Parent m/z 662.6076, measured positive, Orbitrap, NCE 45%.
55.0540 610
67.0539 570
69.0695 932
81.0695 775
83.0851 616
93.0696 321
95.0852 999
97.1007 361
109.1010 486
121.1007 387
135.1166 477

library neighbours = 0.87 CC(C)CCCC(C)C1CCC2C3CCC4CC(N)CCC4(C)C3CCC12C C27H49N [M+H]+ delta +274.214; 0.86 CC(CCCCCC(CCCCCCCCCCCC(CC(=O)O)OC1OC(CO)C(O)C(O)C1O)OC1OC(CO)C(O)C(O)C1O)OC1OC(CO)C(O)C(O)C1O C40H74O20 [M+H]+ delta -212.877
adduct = [M]+
formula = C42H80NO4+
fragments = 95.0852 C7H11+; 83.0851 C6H11+; 81.0695 C6H9+; 69.0695 C5H9+; 55.0540 C4H7+
class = Fatty acid esters
smiles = CCCCCCCCC=CCCCCCCCC(=O)OCC(C[N+](C)(C)C)OC(=O)CCCCCCCC=CCCCCCCCC
